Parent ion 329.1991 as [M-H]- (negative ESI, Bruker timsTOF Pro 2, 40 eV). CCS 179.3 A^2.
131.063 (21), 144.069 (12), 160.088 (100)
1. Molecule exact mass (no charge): 330.2056
2. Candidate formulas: C18H26N4O2 (+2.4 ppm), C16H31N2O3P (-2.6 ppm), C17H30O6 (+6.5 ppm), C16H25F3N4 (+9.8 ppm); 20 CHNOPSFCl formulas within 10 ppm
3. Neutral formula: C18H26N4O2
4. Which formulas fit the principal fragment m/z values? 160.088 C9H10N3-; 144.069 C9H8N2-; 131.063 C8H7N2-
5. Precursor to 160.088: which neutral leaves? C9H15NO2
6. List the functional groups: urea; benzene ring; imidazole
7. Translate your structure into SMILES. Cc1cccc2[nH]c(CNC(=O)NCCCC3CCCCO3)nc12
